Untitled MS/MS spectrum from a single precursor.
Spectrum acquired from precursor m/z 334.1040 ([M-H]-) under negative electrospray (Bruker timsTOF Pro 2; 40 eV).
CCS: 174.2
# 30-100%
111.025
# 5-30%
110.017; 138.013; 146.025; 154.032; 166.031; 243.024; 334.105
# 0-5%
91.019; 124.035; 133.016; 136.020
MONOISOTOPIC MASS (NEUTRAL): 335.1104. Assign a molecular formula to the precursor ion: C16H17FN3O2S-. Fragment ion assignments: 243.024 C12H7N2O2S-, 166.031 C8H5FNO2-, 154.032 C7H5FNO2-, 138.013 C5H4N3S-, 111.025 C6H4FO-. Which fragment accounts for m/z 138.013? C5H4N3S-. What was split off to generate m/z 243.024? C4H10FN. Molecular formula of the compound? C16H18FN3O2S. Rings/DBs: 9. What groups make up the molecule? amide, phenol, aniline nitrogen, benzene ring, pyrrolidine, thiazole, aryl fluoride. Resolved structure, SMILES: c1cc(O)cc(F)c1C(=O)NCCc1csc(N2CCCC2)n1.
